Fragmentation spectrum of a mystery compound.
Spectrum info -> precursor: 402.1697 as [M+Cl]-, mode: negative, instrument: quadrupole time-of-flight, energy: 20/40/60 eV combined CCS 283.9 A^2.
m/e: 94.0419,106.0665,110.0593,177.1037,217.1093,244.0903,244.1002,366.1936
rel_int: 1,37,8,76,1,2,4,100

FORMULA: C20H25N5O2
GROUPS: amide, benzene ring, piperidine
SMILES: O=C(C1CCN(c2cnccn2)CC1)N(C)CC(=O)Nc1ccc(C)cc1
